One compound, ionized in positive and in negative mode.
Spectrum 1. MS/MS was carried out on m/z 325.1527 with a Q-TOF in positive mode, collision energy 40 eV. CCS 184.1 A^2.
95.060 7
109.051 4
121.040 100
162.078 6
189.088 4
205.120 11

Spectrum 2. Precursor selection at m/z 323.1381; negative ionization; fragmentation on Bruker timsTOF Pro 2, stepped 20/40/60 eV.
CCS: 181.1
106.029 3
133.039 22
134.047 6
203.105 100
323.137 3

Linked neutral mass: 324.1454 from 325.1527 as [M+H]+; 324.1454 from 323.1381 as [M-H]-
- Predicted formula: C15H16N8O
- Assign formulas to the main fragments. from the [M+H]+ precursor, 205.120 C9H13N6+, 189.088 C8H9N6+, 162.078 C7H8N5+, 121.040 C6H5N2O+, 95.060 C5H7N2+
- Structure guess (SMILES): O=C(Nc1cccnc1)N1CCN(c2cncc3ncnn23)CC1
